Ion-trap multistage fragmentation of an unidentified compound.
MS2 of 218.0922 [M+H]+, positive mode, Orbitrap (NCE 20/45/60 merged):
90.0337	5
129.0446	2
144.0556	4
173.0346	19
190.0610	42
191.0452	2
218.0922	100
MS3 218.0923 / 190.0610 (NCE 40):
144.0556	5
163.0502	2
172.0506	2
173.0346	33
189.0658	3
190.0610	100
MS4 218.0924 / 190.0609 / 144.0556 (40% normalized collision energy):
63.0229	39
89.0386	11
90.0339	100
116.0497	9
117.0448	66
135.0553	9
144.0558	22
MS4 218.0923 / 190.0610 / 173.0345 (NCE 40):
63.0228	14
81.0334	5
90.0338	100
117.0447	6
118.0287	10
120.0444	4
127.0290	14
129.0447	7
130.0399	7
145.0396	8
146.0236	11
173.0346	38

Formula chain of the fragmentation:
C11H12N3O2+, minus C2H4 gives C9H8N3O2+, minus CH2O2 gives C8H6N3+
C11H12N3O2+, minus C2H4 gives C9H8N3O2+, minus H3N gives C9H5N2O2+
- Empirical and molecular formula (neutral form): C11H11N3O2
- Suggested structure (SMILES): CCNc1ncnc2cc(C(=O)O)ccc12
- Substance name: 4-(ethylamino)quinazoline-7-carboxylic acid
